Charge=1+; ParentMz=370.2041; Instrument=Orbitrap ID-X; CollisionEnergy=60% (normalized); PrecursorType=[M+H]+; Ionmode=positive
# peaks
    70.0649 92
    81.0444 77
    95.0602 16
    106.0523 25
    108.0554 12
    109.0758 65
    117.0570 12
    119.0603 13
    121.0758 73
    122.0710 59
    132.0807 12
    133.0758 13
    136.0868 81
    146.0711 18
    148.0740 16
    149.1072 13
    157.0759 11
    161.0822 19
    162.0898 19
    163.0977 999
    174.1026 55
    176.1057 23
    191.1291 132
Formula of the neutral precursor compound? C20H24FN5O. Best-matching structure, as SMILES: Cc1nc(C(=O)N2CCCc3cc(F)ccc32)nc(N2CCC(N)C2)c1C.
